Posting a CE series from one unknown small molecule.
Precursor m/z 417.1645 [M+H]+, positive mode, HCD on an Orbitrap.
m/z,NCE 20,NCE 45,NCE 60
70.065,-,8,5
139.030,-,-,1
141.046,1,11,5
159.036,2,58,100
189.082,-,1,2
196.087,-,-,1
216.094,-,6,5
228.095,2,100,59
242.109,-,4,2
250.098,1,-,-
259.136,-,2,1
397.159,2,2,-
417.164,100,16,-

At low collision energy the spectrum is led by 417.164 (C20H20F3N6O+); at high energy, 159.036 (C6H5F2N2O+) takes over.
1. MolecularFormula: C20H19F3N6O
2. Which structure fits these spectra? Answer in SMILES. Cn1cc(C(=O)N2CCN(c3ncnc(-c4ccccc4)c3F)CC2)c(C(F)F)n1
